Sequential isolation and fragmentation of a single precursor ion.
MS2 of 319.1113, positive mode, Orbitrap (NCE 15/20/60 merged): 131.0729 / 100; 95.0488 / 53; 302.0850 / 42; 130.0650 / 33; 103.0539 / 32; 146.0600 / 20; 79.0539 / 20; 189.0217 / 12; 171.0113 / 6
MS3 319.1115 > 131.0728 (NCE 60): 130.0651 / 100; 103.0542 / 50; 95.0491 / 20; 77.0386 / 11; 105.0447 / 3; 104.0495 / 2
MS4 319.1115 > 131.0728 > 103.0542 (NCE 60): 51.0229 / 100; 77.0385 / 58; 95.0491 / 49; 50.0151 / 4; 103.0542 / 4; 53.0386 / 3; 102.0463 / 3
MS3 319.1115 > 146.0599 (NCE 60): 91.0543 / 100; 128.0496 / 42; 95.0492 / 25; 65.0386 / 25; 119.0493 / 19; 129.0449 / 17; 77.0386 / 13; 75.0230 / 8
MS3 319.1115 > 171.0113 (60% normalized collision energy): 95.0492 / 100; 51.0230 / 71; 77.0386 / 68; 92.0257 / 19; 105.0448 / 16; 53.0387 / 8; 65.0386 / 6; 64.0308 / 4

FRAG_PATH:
C16H19N2O3S+ -(C7H10NO3S)-> C9H9N+ -(CH2N)-> C8H7+
C16H19N2O3S+ -(C9H12N2)-> C7H7O3S+
- What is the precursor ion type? [M+H]+
- Molecular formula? C16H18N2O3S
- Candidate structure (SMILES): COc1ccccc1S(=O)(=O)NC1Cc2ccccc2C1N
